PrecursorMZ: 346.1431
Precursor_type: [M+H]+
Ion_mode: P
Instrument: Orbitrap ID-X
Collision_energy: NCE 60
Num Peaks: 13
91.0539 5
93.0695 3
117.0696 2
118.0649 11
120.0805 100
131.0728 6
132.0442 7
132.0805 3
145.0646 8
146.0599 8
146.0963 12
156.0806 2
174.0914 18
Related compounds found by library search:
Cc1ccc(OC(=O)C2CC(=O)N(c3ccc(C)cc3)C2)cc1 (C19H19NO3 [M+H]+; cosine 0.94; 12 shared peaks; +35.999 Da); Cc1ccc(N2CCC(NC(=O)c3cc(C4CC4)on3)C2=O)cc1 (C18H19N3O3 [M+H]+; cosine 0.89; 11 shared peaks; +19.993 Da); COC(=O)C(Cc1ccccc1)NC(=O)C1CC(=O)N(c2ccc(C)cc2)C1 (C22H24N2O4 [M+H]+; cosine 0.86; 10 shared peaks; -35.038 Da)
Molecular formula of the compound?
C22H19NO3
Product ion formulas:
174.0914 C11H12NO+; 146.0963 C10H12N+; 145.0646 C10H9O+; 120.0805 C8H10N+; 118.0649 C8H8N+
Compound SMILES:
c1cc(C)ccc1N1CC(C(=O)Oc2cccc3ccccc23)CC1=O
